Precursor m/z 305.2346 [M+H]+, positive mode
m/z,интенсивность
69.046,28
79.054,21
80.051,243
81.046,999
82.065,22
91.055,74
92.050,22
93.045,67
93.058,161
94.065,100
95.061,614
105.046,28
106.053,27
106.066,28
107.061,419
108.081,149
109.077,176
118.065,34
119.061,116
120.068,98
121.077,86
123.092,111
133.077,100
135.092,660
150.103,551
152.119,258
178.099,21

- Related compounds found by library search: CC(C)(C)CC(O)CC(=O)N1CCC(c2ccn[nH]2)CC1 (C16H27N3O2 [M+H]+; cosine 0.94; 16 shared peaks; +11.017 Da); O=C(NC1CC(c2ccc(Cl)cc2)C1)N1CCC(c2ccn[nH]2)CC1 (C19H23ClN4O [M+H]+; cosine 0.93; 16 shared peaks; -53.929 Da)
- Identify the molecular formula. C17H28N4O
- Label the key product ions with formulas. 152.119 C8H14N3+; 150.103 C8H12N3+; 135.092 C8H11N2+; 109.077 C6H9N2+; 107.061 C6H7N2+; 95.061 C5H7N2+; 81.046 C4H5N2+; 80.051 C5H6N+
- Write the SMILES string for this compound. CC1CCCCC1CNC(=O)N1CCC(c2ccn[nH]2)CC1
- Which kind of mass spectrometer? Bruker timsTOF Pro 2
- CE: 60 eV
- CCS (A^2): 176.4
